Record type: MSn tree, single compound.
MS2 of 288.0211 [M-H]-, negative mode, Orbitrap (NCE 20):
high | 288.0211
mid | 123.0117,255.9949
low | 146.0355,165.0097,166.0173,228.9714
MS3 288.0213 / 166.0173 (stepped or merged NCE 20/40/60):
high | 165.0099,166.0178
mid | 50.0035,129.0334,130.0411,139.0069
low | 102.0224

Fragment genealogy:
C10H11ClN3O3S-, minus C3H6O3S gives C7H5ClN3-
{"formula": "C10H12ClN3O3S", "smiles": "[nH]1ncc2c(Cl)c(NS(=O)(=O)CCOC)ccc12"}
